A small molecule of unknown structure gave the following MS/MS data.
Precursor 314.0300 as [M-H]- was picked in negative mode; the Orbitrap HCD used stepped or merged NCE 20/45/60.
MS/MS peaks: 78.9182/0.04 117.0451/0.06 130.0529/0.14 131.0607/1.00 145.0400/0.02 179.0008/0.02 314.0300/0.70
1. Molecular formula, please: C15H14BrN3
2. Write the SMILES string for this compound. Brc1ccc(CNCc2nc3ccccc3[nH]2)cc1
